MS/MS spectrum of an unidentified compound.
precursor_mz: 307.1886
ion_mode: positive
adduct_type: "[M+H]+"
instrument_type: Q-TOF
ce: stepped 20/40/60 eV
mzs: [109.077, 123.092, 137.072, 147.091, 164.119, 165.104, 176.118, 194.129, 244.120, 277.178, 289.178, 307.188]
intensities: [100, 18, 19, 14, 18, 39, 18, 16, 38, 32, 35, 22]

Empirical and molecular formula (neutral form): C14H22N6O2
Structure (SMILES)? Cc1nn(C)cc1C1OCCC1NCc1nc(N(C)C)no1
